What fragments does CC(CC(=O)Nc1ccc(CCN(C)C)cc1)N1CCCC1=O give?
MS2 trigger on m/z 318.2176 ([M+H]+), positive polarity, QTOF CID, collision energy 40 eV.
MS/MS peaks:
mz[69.0345]=2 / mz[84.0816]=2 / mz[86.0608]=5 / mz[112.0765]=100 / mz[120.0813]=5 / mz[154.0869]=10
Collision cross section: 171.8
